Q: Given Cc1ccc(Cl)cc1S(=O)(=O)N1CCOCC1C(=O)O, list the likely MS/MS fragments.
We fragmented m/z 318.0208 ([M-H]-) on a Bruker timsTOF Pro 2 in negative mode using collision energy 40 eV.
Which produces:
m/z  int  annotation
125.017  652  C7H6Cl-
139.031  111
141.012  999
170.968  36  C7H4ClOS-
188.978  965  C7H6ClO2S-
204.973  814
230.003  382  C9H9ClNO2S-
Ion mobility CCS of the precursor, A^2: 165.6
